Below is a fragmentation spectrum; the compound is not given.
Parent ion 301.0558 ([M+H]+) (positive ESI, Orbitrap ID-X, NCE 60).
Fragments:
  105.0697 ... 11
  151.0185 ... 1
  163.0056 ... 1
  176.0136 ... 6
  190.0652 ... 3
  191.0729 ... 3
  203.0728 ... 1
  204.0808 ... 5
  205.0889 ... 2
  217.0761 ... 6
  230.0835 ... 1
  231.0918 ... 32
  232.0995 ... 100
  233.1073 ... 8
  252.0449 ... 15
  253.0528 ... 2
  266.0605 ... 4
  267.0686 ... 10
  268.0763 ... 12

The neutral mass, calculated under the [M+H]+ assumption, is 301.0558 - 1.0073 = 300.0485 Da.
Tolerance 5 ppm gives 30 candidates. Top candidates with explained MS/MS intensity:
C6H11ClF2N8S +0.4 ppm, 99%
C16H13ClN2S -0.9 ppm, 100%
C11H10F2N4O2S -2.4 ppm, 31%
C16H13ClN2S accounts for the largest share of fragment intensity and is selected (-0.9 ppm, RDBE 11).
Identify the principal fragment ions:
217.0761 C15H9N2+, loss of CH5ClS
204.0808 C15H10N+, loss of CH4ClNS
Formula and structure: C16H13ClN2S; Cc1ccccc1C1=NCC(=S)Nc2ccc(Cl)cc21
